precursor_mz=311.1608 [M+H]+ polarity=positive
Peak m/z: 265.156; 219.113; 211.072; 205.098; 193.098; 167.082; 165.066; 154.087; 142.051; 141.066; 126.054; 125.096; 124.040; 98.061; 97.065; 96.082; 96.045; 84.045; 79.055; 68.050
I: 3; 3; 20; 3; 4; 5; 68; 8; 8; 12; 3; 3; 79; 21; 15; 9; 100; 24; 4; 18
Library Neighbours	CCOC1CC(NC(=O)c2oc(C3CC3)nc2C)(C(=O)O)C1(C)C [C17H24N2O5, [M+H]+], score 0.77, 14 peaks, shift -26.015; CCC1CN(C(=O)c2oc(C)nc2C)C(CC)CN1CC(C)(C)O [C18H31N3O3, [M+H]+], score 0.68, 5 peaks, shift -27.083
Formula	C15H22N2O5
Fragments	165.066 C8H9N2O2+; 124.040 C6H6NO2+; 98.061 C5H8NO+; 96.045 C5H6NO+; 84.045 C4H6NO+
Smiles	CCOC1CC(NC(=O)c2oc(C)nc2C)(C(=O)O)C1(C)C
Instrument	Bruker timsTOF Pro 2
Collision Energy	40 eV
Ccs	171.4
